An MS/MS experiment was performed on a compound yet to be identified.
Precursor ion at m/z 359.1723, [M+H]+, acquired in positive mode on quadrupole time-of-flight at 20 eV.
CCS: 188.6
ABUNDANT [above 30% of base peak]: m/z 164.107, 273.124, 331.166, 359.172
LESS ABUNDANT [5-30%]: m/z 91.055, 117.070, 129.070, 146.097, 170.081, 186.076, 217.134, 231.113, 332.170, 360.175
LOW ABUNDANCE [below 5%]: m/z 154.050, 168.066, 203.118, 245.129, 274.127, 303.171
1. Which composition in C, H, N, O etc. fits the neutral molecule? C18H22N4O4
2. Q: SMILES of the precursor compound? COC1COCC1n1cc(C(=O)N2CC(CO)(c3ccccc3)C2)nn1
